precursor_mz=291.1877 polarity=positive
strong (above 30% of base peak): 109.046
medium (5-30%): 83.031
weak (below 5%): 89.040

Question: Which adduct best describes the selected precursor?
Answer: [M+H]+
Question: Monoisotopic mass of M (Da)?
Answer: 290.1794
Question: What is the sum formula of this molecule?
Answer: C17H23FN2O
Question: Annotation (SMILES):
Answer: CC(NC(=O)C1CCCN1Cc1ccc(F)cc1)C1CC1
Question: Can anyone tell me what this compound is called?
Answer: N-(1-cyclopropylethyl)-1-[(4-fluorophenyl)methyl]pyrrolidine-2-carboxamide
Question: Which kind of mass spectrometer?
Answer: Bruker timsTOF Pro 2
Question: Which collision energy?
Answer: 60 eV
Question: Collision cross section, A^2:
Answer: 170.5
